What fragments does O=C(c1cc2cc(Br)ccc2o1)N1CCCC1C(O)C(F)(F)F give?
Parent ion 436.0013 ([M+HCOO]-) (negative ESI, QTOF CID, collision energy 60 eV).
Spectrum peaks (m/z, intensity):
**s [above 30% of base peak]** 78.919
**m [5-30%]** 194.942,194.949,263.968
**w [below 5%]** 291.994
